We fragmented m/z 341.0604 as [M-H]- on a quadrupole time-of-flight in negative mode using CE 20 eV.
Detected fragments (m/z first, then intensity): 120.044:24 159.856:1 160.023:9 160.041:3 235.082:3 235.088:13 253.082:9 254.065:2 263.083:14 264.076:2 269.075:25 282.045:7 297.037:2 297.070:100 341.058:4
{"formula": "C17H14N2O4S", "smiles": "c1cccc(-c2csc(C(C)NC(=O)c3cc(C(=O)O)co3)n2)c1"}
